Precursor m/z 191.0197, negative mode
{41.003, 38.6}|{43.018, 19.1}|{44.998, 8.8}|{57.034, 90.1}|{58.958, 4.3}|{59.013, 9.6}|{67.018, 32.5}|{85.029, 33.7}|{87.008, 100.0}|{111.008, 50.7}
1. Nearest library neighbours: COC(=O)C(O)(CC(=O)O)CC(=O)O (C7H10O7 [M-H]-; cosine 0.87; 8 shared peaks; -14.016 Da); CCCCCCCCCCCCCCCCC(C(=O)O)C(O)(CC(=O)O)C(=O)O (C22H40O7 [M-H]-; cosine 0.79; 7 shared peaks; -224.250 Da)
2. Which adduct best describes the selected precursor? [M-H]-
3. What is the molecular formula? C6H8O7
4. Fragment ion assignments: 111.008 C5H3O3-; 87.008 C3H3O3-; 85.029 C4H5O2-; 57.034 C3H5O-; 41.003 C2HO-
5. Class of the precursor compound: Organic acids and derivatives > Carboxylic acids and derivatives > Tricarboxylic acids and derivatives
6. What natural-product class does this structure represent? Fatty acids / Fatty Acids and Conjugates
7. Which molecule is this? citric acid
8. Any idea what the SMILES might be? O=C(O)CC(O)(CC(=O)O)C(=O)O
9. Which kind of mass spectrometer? Orbitrap ID-X
10. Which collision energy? 60% (normalized)
